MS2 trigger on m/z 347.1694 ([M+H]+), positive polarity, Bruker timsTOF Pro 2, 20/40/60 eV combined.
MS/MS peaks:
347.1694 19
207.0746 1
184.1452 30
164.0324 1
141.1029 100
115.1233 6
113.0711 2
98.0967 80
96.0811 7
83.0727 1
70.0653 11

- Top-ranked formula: C15H21F3N4O2
- Give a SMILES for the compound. CN1CCC(NC(=O)NCCOc2ccc(C(F)(F)F)cn2)CC1
